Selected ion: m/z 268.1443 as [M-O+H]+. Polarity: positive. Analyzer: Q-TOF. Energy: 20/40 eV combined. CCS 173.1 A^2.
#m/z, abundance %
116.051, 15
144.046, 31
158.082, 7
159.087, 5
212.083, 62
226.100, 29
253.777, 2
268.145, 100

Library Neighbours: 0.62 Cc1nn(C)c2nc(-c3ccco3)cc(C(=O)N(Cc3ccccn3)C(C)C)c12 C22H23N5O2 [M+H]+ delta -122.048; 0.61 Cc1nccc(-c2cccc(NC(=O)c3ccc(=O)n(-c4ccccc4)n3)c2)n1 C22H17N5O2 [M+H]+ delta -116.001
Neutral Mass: 283.1321
Candidate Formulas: C16H17N3O2 (-0.5 ppm), C8H21N5O4S (+1.8 ppm), C11H18ClN7 (+2.5 ppm), C10H22ClN3O4 (+7.3 ppm), C10H19F2N3O4 (-8.6 ppm); 22 CHNOPSFCl formulas within 10 ppm
Formula: C16H17N3O2
Fragments: 226.100 C13H12N3O+; 212.083 C12H10N3O+; 144.046 C9H6NO+; 116.051 C8H6N+
Smiles: N1(c2cc(NCc3cccnc3)ccc2C)CCOC1=O
